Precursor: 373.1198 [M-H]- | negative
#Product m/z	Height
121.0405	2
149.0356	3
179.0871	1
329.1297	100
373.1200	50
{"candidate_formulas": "C22H18N2O4 (+1.1 ppm), C11H20F6N2O5 (-1.5 ppm), C16H20F2N2O6 (-5.0 ppm), C18H14N8O2 (+8.3 ppm); 121 CHNOPSFCl formulas within 10 ppm", "formula": "C22H18N2O4", "neutral_losses": "CO2 (carbon dioxide) to 329.1297", "smiles": "c1c(C(=O)NCc2cccc(=O)[nH]2)ccc2c1CC(c1ccccc1)OC2=O", "instrument": "Bruker timsTOF Pro 2", "collision_energy": "20 eV", "ccs": "195.9"}
